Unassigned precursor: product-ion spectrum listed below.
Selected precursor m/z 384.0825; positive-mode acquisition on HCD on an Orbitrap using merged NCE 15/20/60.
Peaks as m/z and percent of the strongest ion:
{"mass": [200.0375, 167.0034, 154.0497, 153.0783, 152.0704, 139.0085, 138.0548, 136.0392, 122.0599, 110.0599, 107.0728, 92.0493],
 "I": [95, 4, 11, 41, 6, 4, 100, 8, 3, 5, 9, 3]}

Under [M+H]+, neutral M equals 384.0825 - 1.0073 = 383.0752 Da.
With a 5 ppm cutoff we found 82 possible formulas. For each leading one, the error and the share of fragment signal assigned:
C16H15F2N3O4S +0.2 ppm, 100%
C13H20Cl2FN5OS +0.7 ppm, 100%
C20H18NO3PS +1.9 ppm, 100%
C11H13N9O5S -2.1 ppm, 100%
C16H15F2N3O4S and C11H13N9O5S tie on the fragments. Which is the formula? C16H15F2N3O4S (+0.2 ppm, RDBE 10).
Assign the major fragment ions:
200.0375 C8H10NO3S+, loss of C8H6F2N2O
167.0034 C7H5NO2S+, loss of C9H11F2N2O2
153.0783 C8H11NO2+, loss of C8H5F2N2O2S
152.0704 C8H10NO2+, loss of C8H6F2N2O2S
139.0085 C6H5NOS+, loss of C10H11F2N2O3
138.0548 C7H8NO2+, loss of C9H8F2N2O2S
136.0392 C7H6NO2+, loss of C9H10F2N2O2S
110.0599 C6H8NO+, loss of C10H8F2N2O3S
107.0728 C7H9N+, loss of C9H7F2N2O4S
Fragment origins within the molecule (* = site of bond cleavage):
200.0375 *[S+]([O-])Cc1nccc(OC)c1OC
153.0783 *Cc1nccc(OC)c1OC
152.0704 *Cc1nccc(OC)c1OC
138.0548 *c1nccc(OC)c1OC
How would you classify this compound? Sulfinylbenzimidazoles
The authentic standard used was pantoprazole, C16H15F2N3O4S, SMILES COc1ccnc(C[S+]([O-])c2nc3ccc(OC(F)F)cc3[nH]2)c1OC.
Why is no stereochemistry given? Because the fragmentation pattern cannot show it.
